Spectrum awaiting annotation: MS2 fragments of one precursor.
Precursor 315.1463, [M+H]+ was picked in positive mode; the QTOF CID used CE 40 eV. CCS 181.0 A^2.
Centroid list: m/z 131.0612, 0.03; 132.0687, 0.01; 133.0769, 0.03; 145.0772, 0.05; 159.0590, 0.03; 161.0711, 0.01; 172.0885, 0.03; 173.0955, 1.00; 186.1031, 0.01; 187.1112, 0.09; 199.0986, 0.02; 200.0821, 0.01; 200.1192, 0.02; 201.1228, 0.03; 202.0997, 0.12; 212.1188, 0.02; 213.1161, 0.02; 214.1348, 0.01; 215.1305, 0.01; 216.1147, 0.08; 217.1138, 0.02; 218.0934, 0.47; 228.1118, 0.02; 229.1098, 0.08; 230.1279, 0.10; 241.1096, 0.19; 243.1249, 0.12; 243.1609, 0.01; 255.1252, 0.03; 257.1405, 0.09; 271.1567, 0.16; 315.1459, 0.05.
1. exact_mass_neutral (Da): 314.1379
2. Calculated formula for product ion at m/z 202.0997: C11H12N3O+
3. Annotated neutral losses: CO2 (carbon dioxide) to 271.1567
4. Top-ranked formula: C16H18N4O3
5. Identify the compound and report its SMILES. Cc1nc(C)n(-c2ccc(C(=O)N(CC(=O)O)C3CC3)cc2)n1
